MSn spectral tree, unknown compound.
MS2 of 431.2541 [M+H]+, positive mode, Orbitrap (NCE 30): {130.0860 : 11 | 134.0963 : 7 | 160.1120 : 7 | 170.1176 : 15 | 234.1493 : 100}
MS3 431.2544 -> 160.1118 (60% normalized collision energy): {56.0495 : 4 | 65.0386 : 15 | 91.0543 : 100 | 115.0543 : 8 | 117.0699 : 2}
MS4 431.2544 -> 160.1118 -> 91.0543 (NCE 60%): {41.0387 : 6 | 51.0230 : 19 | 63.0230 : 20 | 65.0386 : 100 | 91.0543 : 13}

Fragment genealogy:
C24H35N2O5+ -(C13H21NO5)-> C11H14N+ -(C4H7N)-> C7H7+
Top-ranked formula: C24H34N2O5
Which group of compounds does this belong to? Carboxylic acids and derivatives / Amino acids, peptides, and analogues
Assigned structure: CCOC(=O)C(CCc1ccccc1)NC(C)C(=O)N1C(C(=O)O)CC2CCCCC21
Name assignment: trandolapril
